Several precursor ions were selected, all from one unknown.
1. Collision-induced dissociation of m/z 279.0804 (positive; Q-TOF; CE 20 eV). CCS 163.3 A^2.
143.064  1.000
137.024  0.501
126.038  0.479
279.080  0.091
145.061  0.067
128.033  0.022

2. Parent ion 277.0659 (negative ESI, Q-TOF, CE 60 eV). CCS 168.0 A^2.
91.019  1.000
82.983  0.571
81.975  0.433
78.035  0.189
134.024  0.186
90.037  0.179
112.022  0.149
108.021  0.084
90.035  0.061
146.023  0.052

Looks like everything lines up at 278.0731 from 279.0804 as [M+H]+; 278.0732 from 277.0659 as [M-H]- neutral.
- Elemental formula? C13H14N2O3S
- What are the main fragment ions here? from the [M-H]- precursor, 134.024 C7H4NO2-, 112.022 C5H6NS-, 91.019 C6H3O-, 82.983 C3HNS-, 81.975 C3NS-
- Give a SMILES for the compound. CCc1cnc(CNC(=O)c2ccc(O)cc2O)s1
